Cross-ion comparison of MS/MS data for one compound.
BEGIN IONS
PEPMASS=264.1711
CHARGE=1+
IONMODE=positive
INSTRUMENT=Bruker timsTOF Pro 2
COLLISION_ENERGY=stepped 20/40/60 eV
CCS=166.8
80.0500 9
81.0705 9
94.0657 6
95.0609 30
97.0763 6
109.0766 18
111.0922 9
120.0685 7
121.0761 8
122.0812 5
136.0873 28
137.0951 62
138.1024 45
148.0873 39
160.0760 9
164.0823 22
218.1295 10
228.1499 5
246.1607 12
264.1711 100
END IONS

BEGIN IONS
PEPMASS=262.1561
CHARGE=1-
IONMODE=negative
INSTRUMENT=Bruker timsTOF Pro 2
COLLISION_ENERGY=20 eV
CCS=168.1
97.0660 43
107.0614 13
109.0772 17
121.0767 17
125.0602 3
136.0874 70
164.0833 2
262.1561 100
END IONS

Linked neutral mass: 263.1638 from 264.1711 as [M+H]+, 263.1634 from 262.1561 as [M-H]-
formula: C14H21N3O2
fragments: from the [M-H]- precursor, 136.0874 C7H10N3-, 121.0767 C7H9N2-, 109.0772 C6H9N2-, 107.0614 C6H7N2-, 97.0660 C6H9O-
smiles: Cc1cc(CNC(=O)C(C)(O)C2CCC2)nc(C)n1
